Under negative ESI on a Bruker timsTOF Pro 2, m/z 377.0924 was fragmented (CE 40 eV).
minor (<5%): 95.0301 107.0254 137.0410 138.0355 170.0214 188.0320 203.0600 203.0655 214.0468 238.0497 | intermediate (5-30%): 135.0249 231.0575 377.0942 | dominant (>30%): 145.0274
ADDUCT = [M-H]-
FORMULA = C19H14F4N2O2
FRAGMENTS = 231.0575 C12H8FN2O2-; 145.0274 C7H4F3-; 135.0249 C8H4FO-; 95.0301 C6H4F-
GROUPS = amide; benzene ring; trifluoromethyl; aryl fluoride
SMILES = O=C(NCCc1coc(-c2ccc(F)cc2)n1)c1ccc(C(F)(F)F)cc1
